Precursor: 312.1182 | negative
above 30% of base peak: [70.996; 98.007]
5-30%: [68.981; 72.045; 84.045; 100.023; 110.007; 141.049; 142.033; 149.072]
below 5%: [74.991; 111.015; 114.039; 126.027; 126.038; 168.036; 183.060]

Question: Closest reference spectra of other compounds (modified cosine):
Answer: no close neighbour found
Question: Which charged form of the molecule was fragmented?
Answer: [M-H]-
Question: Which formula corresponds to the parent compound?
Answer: C17H19N3OS
Question: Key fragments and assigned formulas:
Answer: 110.007 C5H4NS-, 100.023 C4H6NS-, 98.007 C4H4NS-, 72.045 C3H6NO-, 68.981 C3HS-
Question: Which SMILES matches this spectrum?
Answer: Cc1ncsc1CN(C)C(=O)CCc1c[nH]c2ccccc12
Question: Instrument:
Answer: Bruker timsTOF Pro 2
Question: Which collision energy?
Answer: 40 eV
Question: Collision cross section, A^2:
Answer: 170.5
